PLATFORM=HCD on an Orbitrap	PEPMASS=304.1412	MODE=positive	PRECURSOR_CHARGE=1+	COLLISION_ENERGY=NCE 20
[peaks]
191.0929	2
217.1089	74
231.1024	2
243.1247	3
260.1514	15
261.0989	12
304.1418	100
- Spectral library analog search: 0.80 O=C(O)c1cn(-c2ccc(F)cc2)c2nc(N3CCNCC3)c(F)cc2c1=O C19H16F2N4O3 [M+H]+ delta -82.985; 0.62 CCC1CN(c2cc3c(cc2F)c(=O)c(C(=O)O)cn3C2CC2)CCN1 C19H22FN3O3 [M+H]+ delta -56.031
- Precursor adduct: [M+H]+
- Which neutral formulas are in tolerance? C8H23Cl2N7O (-0.6 ppm), C13H25Cl2F2N (+2.3 ppm), C14H17N5O3 (+2.6 ppm), C11H24ClF2N3S (-2.7 ppm), C11H21ClF3N3O (+4.6 ppm); 14 CHNOPSFCl formulas within 5 ppm
- Suggest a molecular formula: C14H17N5O3
- So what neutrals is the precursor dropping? CO2 (carbon dioxide) to 260.1514
- Best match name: pipemidic acid
- Candidate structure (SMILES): CCn1cc(C(=O)O)c(=O)c2cnc(N3CCNCC3)nc21
